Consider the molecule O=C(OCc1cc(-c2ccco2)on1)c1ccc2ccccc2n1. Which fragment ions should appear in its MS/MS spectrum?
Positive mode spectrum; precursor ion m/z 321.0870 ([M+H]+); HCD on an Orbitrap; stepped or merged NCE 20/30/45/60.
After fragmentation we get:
65.0382 8; 95.0124 18; 128.0491 43 (C9H6N+); 134.0599 6; 146.0598 100 (C9H8NO+); 160.0392 8; 174.0549 52 (C10H8NO2+); 321.0861 59 (C18H13N2O4+)
